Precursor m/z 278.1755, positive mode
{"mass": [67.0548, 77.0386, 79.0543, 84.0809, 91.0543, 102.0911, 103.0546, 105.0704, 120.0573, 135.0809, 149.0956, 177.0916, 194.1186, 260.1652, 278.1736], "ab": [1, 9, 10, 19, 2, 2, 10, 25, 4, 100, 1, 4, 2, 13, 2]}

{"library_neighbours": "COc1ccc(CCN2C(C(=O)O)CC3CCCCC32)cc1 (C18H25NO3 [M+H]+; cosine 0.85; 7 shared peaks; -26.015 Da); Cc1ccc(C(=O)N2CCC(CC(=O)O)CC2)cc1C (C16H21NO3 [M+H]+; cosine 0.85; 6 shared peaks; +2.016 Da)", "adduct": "[M+H]+", "neutral_mass": "277.1678", "candidate_formulas": "C16H23NO3 (+1.6 ppm), C14H25F2NS (+2.3 ppm), C9H20FN7O2 (+7.1 ppm); 8 CHNOPSFCl formulas within 10 ppm", "formula": "C16H23NO3", "smiles": "c1cccc(C(C)CC(=O)NC2CC(C)(O)C2)c1OC", "instrument": "Bruker timsTOF Pro 2", "collision_energy": "20/40/60 eV combined", "ccs": "165.8"}
